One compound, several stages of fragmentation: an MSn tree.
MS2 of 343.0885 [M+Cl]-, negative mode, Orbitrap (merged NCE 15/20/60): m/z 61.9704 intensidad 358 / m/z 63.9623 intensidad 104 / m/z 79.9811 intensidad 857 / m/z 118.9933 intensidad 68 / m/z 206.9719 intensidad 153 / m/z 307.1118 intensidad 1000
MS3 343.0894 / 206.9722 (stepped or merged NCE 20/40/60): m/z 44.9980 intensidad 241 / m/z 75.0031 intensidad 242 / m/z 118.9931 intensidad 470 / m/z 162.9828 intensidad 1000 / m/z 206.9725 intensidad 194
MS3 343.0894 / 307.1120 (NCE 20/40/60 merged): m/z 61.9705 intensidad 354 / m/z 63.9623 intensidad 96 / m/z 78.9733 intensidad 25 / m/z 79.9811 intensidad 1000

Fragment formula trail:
C15H20ClN2O3S-, minus ClH gives C15H19N2O3S-
{"formula": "C15H20N2O3S", "smiles": "Cc1cccc(C2(C(=O)N3CCC(S(N)(=O)=O)C3)CC2)c1", "name": "1-[1-(3-methylphenyl)cyclopropanecarbonyl]pyrrolidine-3-sulfonamide"}
